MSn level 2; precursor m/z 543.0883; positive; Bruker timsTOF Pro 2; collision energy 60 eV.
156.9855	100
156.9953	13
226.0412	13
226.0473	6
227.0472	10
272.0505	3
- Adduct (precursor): [2M+H]+
- Deduce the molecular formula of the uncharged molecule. C12H11ClFNO3
- Can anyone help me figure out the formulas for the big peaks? 156.9855 C7H3ClFO+
- Functional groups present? carboxylic acid; amide; benzene ring; pyrrolidine; aryl fluoride; aryl chloride
- Deduced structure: O=C(O)C1CCCN1C(=O)c1cccc(F)c1Cl
